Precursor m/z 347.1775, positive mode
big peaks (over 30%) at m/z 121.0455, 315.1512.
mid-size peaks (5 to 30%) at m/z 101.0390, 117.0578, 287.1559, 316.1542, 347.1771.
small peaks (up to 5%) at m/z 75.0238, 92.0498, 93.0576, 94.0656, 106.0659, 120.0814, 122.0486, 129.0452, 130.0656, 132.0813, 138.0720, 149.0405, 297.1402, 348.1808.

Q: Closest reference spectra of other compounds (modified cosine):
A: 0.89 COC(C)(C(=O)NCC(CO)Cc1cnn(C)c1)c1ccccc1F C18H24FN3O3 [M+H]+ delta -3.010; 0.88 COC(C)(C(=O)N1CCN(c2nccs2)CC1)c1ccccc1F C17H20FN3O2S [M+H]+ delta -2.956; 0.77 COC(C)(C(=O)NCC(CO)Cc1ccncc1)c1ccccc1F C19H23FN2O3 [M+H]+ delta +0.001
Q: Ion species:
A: [M+H]+
Q: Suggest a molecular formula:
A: C19H23FN2O3
Q: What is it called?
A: 2-(2-fluorophenyl)-N-{3-hydroxy-2-[(pyridin-3-yl)methyl]propyl}-2-methoxypropanamide
Q: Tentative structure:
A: COC(C)(C(=O)NCC(CO)Cc1cccnc1)c1ccccc1F
Q: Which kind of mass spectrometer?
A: Bruker timsTOF Pro 2
Q: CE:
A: 20/40/60 eV combined
Q: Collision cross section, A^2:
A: 179.5
